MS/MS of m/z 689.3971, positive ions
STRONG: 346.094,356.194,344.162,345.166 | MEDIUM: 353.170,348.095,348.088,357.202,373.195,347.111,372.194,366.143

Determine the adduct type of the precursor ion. [2M+Na]+. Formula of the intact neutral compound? C16H26F3N3O. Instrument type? Bruker timsTOF Pro 2. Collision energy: 20 eV. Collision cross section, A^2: 248.0.
